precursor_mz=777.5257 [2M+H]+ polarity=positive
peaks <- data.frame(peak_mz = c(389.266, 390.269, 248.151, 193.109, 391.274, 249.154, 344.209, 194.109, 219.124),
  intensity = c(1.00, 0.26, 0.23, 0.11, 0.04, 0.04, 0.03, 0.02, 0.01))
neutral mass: 388.2587
formula: C20H32N6O2
precursor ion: C40H65N12O4+
smiles: CN(C)C(=O)c1ccc(N2CCN(CC(=O)N(C)C3CCCCC3)CC2)nn1
instrument: Bruker timsTOF Pro 2
collision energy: 20/40/60 eV combined
ccs: 277.4
